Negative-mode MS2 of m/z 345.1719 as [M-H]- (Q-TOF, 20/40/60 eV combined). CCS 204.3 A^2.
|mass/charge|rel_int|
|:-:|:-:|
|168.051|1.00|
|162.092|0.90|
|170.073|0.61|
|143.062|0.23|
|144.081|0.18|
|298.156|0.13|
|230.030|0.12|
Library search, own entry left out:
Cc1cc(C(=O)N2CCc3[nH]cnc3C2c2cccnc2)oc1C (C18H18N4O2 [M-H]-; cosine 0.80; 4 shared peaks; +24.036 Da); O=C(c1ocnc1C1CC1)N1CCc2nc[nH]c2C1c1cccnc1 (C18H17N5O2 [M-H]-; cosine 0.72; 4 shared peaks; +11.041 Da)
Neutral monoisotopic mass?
346.1794
Elemental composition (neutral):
C21H22N4O
Molecular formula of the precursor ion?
C21H21N4O-
Compound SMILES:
CC(CC(=O)N1CCc2nc[nH]c2C1c1cccnc1)c1ccccc1
